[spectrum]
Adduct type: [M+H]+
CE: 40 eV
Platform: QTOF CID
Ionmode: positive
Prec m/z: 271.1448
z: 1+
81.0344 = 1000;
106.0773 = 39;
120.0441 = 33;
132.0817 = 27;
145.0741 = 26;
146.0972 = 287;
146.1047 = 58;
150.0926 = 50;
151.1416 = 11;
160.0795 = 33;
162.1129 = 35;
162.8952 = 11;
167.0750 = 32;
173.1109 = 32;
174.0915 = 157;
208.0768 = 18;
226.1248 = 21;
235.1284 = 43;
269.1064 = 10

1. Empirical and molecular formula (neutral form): C16H18N2O2
2. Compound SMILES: O=C1C(NCc2ccco2)CCCN1c1ccccc1
